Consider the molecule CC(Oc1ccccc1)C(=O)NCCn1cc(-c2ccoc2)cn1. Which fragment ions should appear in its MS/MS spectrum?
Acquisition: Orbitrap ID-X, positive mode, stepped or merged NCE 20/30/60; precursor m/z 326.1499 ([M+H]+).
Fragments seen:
S above 30% of base peak: m/z 99.0675 / 192.1018 / 326.1499
M 5-30%: m/z 98.0597 / 121.0645
W below 5%: m/z 44.0493 / 72.0441 / 93.0696
